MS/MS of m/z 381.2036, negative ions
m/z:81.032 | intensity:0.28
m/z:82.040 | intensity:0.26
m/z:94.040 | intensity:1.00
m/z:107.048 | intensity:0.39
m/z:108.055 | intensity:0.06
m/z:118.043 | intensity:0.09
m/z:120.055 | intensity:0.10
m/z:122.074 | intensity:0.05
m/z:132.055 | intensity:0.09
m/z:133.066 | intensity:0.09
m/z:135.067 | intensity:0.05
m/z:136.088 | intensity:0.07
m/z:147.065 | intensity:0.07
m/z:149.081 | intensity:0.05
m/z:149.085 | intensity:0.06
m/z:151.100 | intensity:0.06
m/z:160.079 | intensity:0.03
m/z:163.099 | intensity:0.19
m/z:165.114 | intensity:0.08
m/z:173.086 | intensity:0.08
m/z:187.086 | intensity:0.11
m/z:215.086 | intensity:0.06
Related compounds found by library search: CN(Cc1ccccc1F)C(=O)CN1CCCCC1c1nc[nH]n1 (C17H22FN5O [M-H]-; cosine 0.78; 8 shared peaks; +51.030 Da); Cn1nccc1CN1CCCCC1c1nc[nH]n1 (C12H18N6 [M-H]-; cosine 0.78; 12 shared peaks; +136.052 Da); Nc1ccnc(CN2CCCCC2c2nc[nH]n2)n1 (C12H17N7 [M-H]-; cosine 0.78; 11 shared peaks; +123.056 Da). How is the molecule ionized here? [M-H]-. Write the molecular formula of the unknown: C20H26N6O2. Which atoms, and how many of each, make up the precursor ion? C20H25N6O2-. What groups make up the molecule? amide; tertiary amine; benzene ring; piperidine. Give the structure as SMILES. O=C(CN1CCCCC1c1nc[nH]n1)NCc1cccc(C(=O)NC2CC2)c1. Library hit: N-cyclopropyl-3-({2-[2-(1H-1,2,4-triazol-3-yl)piperidin-1-yl]acetamido}methyl)benzamide. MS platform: Bruker timsTOF Pro 2. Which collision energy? 60 eV. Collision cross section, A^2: 197.7.
